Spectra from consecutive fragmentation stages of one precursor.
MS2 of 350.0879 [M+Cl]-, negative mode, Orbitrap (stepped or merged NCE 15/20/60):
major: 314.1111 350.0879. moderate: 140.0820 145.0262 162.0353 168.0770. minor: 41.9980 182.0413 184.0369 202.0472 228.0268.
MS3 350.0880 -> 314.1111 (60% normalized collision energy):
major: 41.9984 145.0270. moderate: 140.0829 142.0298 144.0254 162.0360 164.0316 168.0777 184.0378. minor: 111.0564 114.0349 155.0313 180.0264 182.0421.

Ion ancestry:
C14H16ClF3N3O2- -(ClH)-> C14H15F3N3O2-
1. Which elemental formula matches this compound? C14H16F3N3O2
2. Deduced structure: O=C(CNC(=O)c1cccc(C(F)(F)F)c1)NC1CCNC1
